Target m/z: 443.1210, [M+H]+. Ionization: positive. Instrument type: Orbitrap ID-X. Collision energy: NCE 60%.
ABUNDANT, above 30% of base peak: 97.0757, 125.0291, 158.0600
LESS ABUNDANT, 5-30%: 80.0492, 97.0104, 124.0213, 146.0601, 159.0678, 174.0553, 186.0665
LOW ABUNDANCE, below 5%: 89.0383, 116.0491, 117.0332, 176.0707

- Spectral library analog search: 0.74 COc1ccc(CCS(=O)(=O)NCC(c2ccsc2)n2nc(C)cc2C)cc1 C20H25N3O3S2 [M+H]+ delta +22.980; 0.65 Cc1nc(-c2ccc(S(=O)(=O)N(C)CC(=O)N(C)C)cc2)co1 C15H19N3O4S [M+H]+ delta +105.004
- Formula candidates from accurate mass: C19H22ClF2N4O2P (+0.1 ppm), C21H22N4O3S2 (+0.9 ppm), C24H13F3N6 (-3.7 ppm); 162 CHNOPSFCl formulas within 5 ppm
- Neutral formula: C21H22N4O3S2
- Annotate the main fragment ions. 158.0600 C10H8NO+, 125.0291 C6H7NS+, 124.0213 C6H6NS+, 97.0757 C5H9N2+, 80.0492 C5H6N+
- What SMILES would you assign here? Cc1cc(C)n(C(CNS(=O)(=O)c2ccc(-c3coc(C)n3)cc2)c2cccs2)n1
